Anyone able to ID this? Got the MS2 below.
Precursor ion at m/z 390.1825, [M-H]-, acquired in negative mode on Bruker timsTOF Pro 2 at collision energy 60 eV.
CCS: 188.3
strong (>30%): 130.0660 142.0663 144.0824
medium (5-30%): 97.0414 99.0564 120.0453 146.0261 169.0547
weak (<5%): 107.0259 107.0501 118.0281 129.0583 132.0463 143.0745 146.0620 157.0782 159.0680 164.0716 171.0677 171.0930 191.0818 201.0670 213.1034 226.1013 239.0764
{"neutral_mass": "391.1896", "precursor_ion": "C23H24N3O3-", "fragments": "169.0547 C11H7NO-; 146.0261 C8H4NO2-; 144.0824 C10H10N-; 142.0663 C10H8N-; 130.0660 C9H8N-; 120.0453 C7H6NO-; 99.0564 C4H7N2O-; 97.0414 C4H5N2O-", "formula": "C23H25N3O3", "rdbe": "13", "groups": "amide; lactam; methoxy; benzene ring; indole", "smiles": "COc1ccc(CN2CCC(NC(=O)Cc3c[nH]c4c(C)cccc34)C2=O)cc1", "name": "N-{1-[(4-methoxyphenyl)methyl]-2-oxopyrrolidin-3-yl}-2-(7-methyl-1H-indol-3-yl)acetamide"}
